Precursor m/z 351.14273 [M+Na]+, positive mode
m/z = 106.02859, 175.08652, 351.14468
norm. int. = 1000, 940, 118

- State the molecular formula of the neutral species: C17H20N4O3
- Top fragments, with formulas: 175.08652 C10H11N2O+, 106.02859 C6H4NO+
- Which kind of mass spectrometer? Orbitrap ID-X
- CE: NCE 30
